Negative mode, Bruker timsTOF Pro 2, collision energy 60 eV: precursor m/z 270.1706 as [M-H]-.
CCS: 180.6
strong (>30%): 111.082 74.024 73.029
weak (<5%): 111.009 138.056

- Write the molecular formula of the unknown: C14H25NO4
- Exercise: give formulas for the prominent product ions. 111.082 C7H11O-, 74.024 C2H4NO2-, 73.029 C3H5O2-
- Double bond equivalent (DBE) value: 3
- Structure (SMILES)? O(CC(=O)NC(C)C(C)C(=O)O)C1CCC(C)CC1
